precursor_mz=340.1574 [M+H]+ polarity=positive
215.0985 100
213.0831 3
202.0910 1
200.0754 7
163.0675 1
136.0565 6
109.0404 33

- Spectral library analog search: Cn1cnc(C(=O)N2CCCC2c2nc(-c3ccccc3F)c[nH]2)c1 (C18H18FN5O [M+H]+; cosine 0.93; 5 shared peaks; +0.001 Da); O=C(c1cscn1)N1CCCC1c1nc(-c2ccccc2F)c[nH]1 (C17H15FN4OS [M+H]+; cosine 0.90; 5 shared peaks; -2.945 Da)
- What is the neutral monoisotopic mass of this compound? 339.1495
- Formulas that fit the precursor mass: C17H25NO4S (-0.9 ppm), C18H18FN5O (+1.7 ppm), C10H19F6N5O (+2.2 ppm), C21H17N5 (+5.1 ppm), C17H22FNO5 (+5.7 ppm); 42 CHNOPSFCl formulas within 10 ppm
- Give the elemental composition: C18H18FN5O
- What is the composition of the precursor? C18H19FN5O+
- Can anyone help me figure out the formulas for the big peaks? 215.0985 C13H12FN2+, 200.0754 C12H9FN2+, 109.0404 C5H5N2O+
- Inferred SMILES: Cn1cc(C(=O)N2CCCC2c2nc(-c3ccccc3F)c[nH]2)cn1
- Which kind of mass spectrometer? Bruker timsTOF Pro 2
- Energy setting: 40 eV
- CCS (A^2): 181.6
